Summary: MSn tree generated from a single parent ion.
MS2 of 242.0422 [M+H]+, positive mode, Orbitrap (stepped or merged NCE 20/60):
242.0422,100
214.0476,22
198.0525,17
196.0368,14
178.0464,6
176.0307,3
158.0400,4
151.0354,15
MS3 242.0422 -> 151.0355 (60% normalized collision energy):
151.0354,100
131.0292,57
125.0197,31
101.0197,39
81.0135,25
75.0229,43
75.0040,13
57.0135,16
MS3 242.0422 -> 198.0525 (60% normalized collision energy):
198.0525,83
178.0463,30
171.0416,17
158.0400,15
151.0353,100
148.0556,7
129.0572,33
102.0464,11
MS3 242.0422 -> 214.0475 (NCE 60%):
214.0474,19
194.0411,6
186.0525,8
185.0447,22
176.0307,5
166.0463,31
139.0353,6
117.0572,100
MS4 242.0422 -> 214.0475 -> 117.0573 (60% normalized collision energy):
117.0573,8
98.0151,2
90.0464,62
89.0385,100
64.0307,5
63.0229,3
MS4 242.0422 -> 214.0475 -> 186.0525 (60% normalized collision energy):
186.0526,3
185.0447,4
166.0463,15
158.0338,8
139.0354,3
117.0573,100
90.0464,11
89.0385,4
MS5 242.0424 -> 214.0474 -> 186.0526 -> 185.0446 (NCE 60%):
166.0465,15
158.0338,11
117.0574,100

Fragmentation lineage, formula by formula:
C11H7F3NO2+ -(CO2)-> C10H7F3N+
C11H7F3NO2+ -(CO)-> C10H7F3NO+ -(CO)-> C9H7F3N+ -(H)-> C9H6F3N+
Question: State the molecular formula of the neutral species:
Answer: C11H6F3NO2
Question: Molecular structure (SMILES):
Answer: O=C(O)c1cncc2c(C(F)(F)F)cccc12
